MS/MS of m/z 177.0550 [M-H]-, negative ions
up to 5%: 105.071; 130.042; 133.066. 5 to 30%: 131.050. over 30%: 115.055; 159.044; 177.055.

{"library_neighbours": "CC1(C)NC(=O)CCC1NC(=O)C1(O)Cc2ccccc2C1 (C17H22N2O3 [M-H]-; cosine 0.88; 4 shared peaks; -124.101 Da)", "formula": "C10H10O3", "fragments": "159.044 C10H7O2-; 131.050 C9H7O-; 115.055 C9H7-; 105.071 C8H9-", "rdbe": "6", "smiles": "c1ccc2c(c1)CC(O)(C(=O)O)C2", "instrument": "Orbitrap ID-X", "collision_energy": "merged NCE 20/30/60"}
